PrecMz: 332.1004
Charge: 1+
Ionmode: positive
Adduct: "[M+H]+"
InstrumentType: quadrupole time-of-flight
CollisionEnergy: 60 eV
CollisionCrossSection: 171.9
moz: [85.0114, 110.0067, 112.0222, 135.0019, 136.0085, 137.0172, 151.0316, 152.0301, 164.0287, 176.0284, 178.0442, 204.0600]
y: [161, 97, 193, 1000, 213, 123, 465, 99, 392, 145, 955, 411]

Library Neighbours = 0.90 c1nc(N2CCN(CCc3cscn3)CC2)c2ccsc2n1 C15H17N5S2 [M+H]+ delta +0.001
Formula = C15H17N5S2
Precursor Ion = C15H18N5S2+
Fragments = 178.0442 C8H8N3S+; 151.0316 C7H7N2S+; 135.0019 C6H3N2S+
Smiles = c1nc(N2CCN(CCc3cncs3)CC2)c2ccsc2n1
